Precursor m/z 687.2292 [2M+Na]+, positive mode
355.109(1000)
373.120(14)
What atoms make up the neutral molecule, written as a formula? C17H20N2O3S
Key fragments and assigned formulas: 355.109 C17H20N2NaO3S+
Instrument: Bruker timsTOF Pro 2
Which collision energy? 20/40/60 eV combined
CCS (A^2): 264.0
